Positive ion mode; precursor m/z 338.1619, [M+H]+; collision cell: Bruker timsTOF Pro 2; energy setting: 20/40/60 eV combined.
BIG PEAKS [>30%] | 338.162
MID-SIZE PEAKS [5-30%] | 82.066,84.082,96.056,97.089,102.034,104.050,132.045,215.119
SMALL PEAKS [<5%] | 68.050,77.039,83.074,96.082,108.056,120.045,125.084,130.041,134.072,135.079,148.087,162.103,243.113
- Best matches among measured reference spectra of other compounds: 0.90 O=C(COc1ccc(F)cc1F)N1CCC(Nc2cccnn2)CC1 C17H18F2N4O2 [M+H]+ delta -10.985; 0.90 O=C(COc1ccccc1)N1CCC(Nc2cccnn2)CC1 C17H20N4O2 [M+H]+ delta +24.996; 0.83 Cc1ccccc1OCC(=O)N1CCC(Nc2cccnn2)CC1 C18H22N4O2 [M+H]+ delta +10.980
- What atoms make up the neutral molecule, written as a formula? C18H19N5O2
- Report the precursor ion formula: C18H20N5O2+
- What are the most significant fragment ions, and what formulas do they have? 215.119 C13H15N2O+, 132.045 C8H6NO+, 104.050 C7H6N+, 102.034 C7H4N+, 97.089 C6H11N+, 96.056 C4H6N3+, 84.082 C5H10N+, 82.066 C5H8N+
- What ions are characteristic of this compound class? 84.082 = tetrahydropyridinium (piperidine type)
- 2D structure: c1cc(C#N)ccc1OCC(=O)N1CCC(Nc2cccnn2)CC1
